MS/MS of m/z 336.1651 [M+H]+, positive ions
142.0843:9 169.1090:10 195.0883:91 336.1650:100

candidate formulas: C14H25NO8 (-0.6 ppm), C13H20F3N5O2 (+2.7 ppm), C16H19F2N5O (+6.1 ppm), C10H24F3N5O2S (-7.3 ppm), C16H17N9 (-8.6 ppm); 33 CHNOPSFCl formulas within 10 ppm
formula: C13H20F3N5O2
fragments: 195.0883 C8H11N4O2+; 142.0843 C5H11F3N+
smiles: CCC(C)(NC(=O)Nc1ccn(CC(=O)N(C)C)n1)C(F)(F)F
name: N,N-dimethyl-2-(3-{[(1,1,1-trifluoro-2-methylbutan-2-yl)carbamoyl]amino}-1H-pyrazol-1-yl)acetamide
instrument: Bruker timsTOF Pro 2
collision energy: 20 eV
ccs: 179.0
